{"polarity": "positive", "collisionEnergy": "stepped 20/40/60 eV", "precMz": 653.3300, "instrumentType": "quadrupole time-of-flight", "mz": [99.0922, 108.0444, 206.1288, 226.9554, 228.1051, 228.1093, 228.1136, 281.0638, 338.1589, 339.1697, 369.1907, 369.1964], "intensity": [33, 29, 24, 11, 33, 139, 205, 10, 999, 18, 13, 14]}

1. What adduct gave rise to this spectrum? [2M+Na]+
2. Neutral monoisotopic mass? 315.1695
3. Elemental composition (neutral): C16H21N5O2
4. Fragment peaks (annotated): 338.1589 C16H21N5NaO2+; 99.0922 C5H11N2+
5. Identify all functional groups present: amide; tertiary amine; piperazine
6. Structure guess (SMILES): Cc1cc[nH]c1C(=O)N1CCN(C)C(c2nc(C3CC3)no2)C1
